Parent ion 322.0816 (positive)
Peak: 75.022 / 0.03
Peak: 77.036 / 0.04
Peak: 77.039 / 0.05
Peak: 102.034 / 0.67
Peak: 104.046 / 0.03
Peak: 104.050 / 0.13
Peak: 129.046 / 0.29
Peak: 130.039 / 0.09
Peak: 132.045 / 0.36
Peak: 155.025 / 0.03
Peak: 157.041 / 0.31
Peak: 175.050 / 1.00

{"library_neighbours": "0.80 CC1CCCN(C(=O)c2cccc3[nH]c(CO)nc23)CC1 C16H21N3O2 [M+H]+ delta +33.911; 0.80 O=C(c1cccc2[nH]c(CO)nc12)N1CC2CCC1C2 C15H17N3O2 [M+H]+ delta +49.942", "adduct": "[M+H]+", "candidate_formulas": "C17H11N3O4 (-2.0 ppm), C10H8FN9O3 (+2.8 ppm), C18H7N7 (-6.1 ppm), C9H16ClN7O2S (-9.8 ppm); 71 CHNOPSFCl formulas within 10 ppm", "formula": "C17H11N3O4", "fragments": "175.050 C9H7N2O2+, 157.041 C9H5N2O+, 132.045 C8H6NO+, 129.046 C8H5N2+, 104.050 C7H6N+, 102.034 C7H4N+, 77.039 C6H5+, 75.022 C6H3+", "smiles": "c1cc(C#N)ccc1OCC(=O)Nc1cccc2c1C(=O)NC2=O", "name": "2-(4-cyanophenoxy)-N-(1,3-dioxo-2,3-dihydro-1H-isoindol-4-yl)acetamide", "instrument": "Bruker timsTOF Pro 2", "collision_energy": "20/40/60 eV combined", "ccs": "178.7"}
